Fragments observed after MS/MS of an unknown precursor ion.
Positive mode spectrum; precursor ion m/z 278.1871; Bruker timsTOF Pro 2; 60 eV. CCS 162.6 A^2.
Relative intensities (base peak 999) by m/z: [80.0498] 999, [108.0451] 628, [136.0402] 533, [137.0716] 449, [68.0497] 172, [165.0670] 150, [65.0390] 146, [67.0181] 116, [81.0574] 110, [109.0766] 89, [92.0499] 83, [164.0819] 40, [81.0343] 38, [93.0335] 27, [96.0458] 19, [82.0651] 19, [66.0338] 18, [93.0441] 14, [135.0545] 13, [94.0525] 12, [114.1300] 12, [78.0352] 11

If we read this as [M+H]+, the neutral should be 278.1871 - 1.0073 = 277.1798 Da.
Exam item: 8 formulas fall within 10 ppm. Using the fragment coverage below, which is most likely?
C8H23N9S +0.4 ppm, 61%
C15H23N3O2 +2.9 ppm, 98%
C8H20FN9O +8.4 ppm, 48%
The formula C15H23N3O2 best accounts for the observed fragments, at +2.9 ppm and RDBE 6.
Interpretation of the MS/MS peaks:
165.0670 C8H9N2O2+, loss of C7H15N
137.0716 C7H9N2O+, loss of C8H15NO
136.0402 C7H6NO2+, loss of C8H18N2
108.0451 C6H6NO+, loss of C9H18N2O
81.0574 C5H7N+, loss of C10H17N2O2
80.0498 C5H6N+, loss of C10H18N2O2
68.0497 C4H6N+, loss of C11H18N2O2
67.0181 C4H3O+, loss of C11H21N3O
65.0390 C5H5+, loss of C10H19N3O2
The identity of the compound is Cc1nn(C)c(=O)c(C(=O)N2CCCCCCC2)c1C, formula C15H23N3O2.
